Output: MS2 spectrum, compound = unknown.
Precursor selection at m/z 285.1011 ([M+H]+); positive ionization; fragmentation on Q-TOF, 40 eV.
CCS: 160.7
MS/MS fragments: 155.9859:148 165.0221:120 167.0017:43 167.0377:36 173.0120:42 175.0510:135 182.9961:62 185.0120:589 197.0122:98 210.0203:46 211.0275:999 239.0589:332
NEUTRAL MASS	284.0928
PRECURSOR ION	C13H18ClN2O3+
FRAGMENTS	239.0589 C11H12ClN2O2+; 211.0275 C9H8ClN2O2+; 197.0122 C8H6ClN2O2+; 185.0120 C7H6ClN2O2+; 182.9961 C7H4ClN2O2+; 175.0510 C9H7N2O2+; 165.0221 C8H6ClN2+; 155.9859 C6H3ClNO2+
NEUTRAL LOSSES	C2H6O (ethanol) to 239.0589
FORMULA	C13H17ClN2O3
RDBE	6
GROUPS	carboxylic acid, aniline nitrogen, pyridine, piperidine, aryl chloride
NAME	5-chloro-6-(3-ethoxypiperidin-1-yl)pyridine-3-carboxylic acid
SMILES	CCOC1CCCN(c2ncc(C(=O)O)cc2Cl)C1
